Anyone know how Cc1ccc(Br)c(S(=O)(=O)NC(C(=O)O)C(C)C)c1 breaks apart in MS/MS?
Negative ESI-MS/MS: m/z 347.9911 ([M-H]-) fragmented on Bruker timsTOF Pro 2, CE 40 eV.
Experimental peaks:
strong (>30%): 78.9182 247.9381
medium (5-30%): 142.8800 77.9648 183.9747
weak (<5%): 232.9280 248.9460
